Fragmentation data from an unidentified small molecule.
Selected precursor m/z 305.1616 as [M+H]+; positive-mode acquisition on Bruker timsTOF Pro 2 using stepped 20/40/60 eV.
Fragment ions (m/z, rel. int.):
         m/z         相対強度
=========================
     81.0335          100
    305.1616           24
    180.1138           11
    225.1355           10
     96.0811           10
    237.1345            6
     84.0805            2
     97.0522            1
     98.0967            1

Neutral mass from [M+H]+: 305.1616 - 1.0073 = 304.1543 Da.
A 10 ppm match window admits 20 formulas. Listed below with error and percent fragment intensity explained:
C15H20N4O3 +2.6 ppm, 100%
C13H25N2O4P -2.9 ppm, 100%
C14H25ClN2O3 -3.4 ppm, 100%
Result: C15H20N4O3 (+2.6 ppm, RDBE 8). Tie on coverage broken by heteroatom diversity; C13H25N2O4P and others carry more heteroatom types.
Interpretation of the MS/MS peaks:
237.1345 C11H17N4O2+, loss of C4H4O
225.1355 C10H17N4O2+, loss of C5H4O
180.1138 C9H14N3O+, loss of C6H7NO2
96.0811 C6H10N+, loss of C9H11N3O3
81.0335 C5H5O+, loss of C10H16N4O2
Identity: 3-{[(furan-2-yl)methyl]amino}-1-[(3-methyl-1,2,4-oxadiazol-5-yl)methyl]azepan-2-one, C15H20N4O3, structure Cc1noc(CN2CCCCC(NCc3ccco3)C2=O)n1.
Mirror-image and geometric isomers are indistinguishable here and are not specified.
